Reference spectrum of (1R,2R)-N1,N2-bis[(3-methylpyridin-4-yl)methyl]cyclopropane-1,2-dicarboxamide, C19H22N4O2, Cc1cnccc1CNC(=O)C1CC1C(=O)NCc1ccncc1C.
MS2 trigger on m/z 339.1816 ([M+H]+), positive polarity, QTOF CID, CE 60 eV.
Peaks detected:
[
77.039 -> 0.45
79.055 -> 0.24
80.049 -> 0.09
94.066 -> 0.51
106.066 -> 1.00
107.073 -> 0.28
121.077 -> 0.42
123.091 -> 0.06
]
